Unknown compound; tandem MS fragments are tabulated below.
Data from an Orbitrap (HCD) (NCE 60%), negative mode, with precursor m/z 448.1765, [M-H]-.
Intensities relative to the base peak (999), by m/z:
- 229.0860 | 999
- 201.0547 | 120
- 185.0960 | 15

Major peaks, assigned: 229.0860 C14H13O3-
m/z 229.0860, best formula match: C14H13O3-
Give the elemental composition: C26H27NO6
Q: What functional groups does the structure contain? carboxylic acid; amide; benzene ring
SMILES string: Cc1c(OC(C)C(=O)NC(Cc2ccccc2)C(=O)O)ccc2c3c(c(=O)oc12)CCCC3
